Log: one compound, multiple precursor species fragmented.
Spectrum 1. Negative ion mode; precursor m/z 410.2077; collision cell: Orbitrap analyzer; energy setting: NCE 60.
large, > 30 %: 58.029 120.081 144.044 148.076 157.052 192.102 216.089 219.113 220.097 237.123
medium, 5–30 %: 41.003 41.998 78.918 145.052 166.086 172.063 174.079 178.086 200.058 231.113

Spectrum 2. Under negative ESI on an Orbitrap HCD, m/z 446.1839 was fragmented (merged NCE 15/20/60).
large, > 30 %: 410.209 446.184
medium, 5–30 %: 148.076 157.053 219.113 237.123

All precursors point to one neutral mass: 411.2150 from 410.2077 as [M-H]-, 411.2145 from 446.1839 as [M+Cl]-.
1. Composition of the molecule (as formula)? C23H29N3O4
2. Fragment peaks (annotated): from the [M-H]- precursor, 219.113 C12H15N2O2-; 216.089 C12H12N2O2-; 157.052 C10H7NO-; 148.076 C9H10NO-; 144.044 C9H6NO-
3. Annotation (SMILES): CCOC(=O)c1c(C)[nH]c(CCC(=O)NCCc2c[nH]c3ccc(OC)cc23)c1C
4. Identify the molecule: ETHYL 5-(2-{[2-(5-METHOXY-1H-INDOL-3-YL)ETHYL]CARBAMOYL}ETHYL)-2,4-DIMETHYL-1H-PYRROLE-3-CARBOXYLATE
